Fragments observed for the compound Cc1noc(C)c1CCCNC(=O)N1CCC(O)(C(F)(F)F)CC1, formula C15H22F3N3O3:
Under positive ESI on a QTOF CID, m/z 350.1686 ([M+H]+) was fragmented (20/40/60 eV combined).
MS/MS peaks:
BIG PEAKS (above 30% of base peak): 350.1694	170.0798
MID-SIZE PEAKS (5-30%): 196.0587	181.0983	152.0688	132.0627
SMALL PEAKS (below 5%): 155.1186	103.0360
